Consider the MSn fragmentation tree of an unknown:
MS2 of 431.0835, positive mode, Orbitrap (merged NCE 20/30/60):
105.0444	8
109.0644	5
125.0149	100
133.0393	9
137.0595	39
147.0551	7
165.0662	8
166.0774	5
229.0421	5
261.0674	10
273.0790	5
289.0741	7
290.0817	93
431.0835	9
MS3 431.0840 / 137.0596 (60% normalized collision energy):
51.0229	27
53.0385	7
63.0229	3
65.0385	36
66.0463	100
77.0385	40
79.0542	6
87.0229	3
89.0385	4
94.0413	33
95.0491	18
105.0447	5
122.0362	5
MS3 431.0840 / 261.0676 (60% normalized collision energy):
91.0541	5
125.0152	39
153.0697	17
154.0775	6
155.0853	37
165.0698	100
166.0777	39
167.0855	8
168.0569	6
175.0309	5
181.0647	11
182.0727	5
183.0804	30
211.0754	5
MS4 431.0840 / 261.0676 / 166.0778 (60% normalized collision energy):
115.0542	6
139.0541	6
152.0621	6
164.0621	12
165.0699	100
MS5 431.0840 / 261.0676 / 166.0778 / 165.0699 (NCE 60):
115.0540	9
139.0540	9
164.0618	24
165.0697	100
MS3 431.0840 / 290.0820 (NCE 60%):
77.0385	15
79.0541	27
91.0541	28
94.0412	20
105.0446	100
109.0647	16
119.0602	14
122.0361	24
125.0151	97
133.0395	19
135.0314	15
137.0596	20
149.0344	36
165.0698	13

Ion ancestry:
C21H20ClN2O4S+, minus C13H11ClN2O2S gives C8H9O2+
ADDUCT: [M+H]+
FORMULA: C21H19ClN2O4S
SMILES: COc1cccc(C=NNS(=O)(=O)c2ccccc2)c1OCc1cccc(Cl)c1
